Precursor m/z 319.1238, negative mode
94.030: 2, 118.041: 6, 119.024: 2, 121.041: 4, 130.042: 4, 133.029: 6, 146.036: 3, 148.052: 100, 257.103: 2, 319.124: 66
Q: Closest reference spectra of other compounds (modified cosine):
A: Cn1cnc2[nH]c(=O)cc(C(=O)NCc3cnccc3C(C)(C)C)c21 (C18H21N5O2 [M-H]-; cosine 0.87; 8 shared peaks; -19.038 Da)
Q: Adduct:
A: [M-H]-
Q: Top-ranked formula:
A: C15H20N4O2S
Q: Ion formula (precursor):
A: C15H19N4O2S-
Q: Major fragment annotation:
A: 148.052 C7H6N3O-, 130.042 C7H4N3-, 118.041 C6H4N3-
Q: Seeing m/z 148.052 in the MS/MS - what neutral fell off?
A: C8H13NOS
Q: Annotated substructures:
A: amide, thioether, pyridine, imidazole
Q: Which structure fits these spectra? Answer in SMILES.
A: CCSC1CCCC1NC(=O)c1cc(=O)[nH]c2ncn(C)c12
Q: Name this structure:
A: N-[2-(ethylsulfanyl)cyclopentyl]-1-methyl-5-oxo-1H,4H,5H-imidazo[4,5-b]pyridine-7-carboxamide
Q: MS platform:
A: Bruker timsTOF Pro 2
Q: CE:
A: stepped 20/40/60 eV
Q: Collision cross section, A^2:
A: 175.1
